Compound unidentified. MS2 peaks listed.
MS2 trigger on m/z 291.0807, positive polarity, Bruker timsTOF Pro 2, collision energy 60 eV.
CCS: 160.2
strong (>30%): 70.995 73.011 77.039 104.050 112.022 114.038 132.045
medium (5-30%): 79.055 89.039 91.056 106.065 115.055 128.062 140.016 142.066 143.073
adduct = [M+H]+
neutral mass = 290.0725
precursor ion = C14H15N2O3S+
formula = C14H14N2O3S
rdbe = 9
smiles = C(=O)(O)Cc1cccc(NC(=O)c2sc(C)nc2C)c1
